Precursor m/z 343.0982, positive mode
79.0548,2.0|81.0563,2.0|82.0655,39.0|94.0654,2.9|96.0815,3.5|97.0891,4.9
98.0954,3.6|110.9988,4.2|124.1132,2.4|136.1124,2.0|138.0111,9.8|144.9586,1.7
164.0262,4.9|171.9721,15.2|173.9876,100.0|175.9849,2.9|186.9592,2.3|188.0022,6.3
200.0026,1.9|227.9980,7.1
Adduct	[M+H]+
Formula	C16H20Cl2N2O2
Fragments	227.9980 C10H8Cl2NO+, 173.9876 C7H6Cl2N+, 171.9721 C7H4Cl2N+, 138.0111 C7H5ClN+, 82.0655 C5H8N+
Smiles	CC1CN(C2CCN(c3ccc(Cl)cc3Cl)C2=O)CCC1O
Instrument	Bruker timsTOF Pro 2
Collision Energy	60 eV
Ccs	179.3
